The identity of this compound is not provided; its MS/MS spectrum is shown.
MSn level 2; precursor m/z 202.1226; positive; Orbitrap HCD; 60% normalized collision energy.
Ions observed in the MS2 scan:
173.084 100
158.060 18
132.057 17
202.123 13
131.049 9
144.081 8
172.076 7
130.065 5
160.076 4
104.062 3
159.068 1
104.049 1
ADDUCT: [M+H]+
PRECURSOR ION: C13H16NO+
FORMULA: C13H15NO
RDBE: 7
CLASS: Organoheterocyclic compounds > Quinolines and derivatives
GROUPS: benzene ring, pyridine
SMILES: c1ccc2c(=O)cc(CCC)n(C)c2c1
NAME: Leptomerine
